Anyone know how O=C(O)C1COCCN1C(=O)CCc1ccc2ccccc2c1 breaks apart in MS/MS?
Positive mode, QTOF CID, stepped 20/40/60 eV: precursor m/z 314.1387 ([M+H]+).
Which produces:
M/Z: 141.071,132.066,86.061,183.081,155.087,115.055,153.070,314.139
Abundance: 100,62,34,24,18,16,4,3
ann: C11H9+,C5H10NO3+,C4H8NO+,C13H11O+,C12H11+,-,C12H9+,C18H20NO4+
CCS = 242.8
